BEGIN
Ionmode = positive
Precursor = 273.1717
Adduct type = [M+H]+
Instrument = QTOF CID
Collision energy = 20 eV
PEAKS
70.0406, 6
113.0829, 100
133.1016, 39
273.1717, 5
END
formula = C15H20N4O
groups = amide, benzene ring
smiles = Cc1cc(C)c(CC(=O)N(C)Cc2nnc[nH]2)c(C)c1
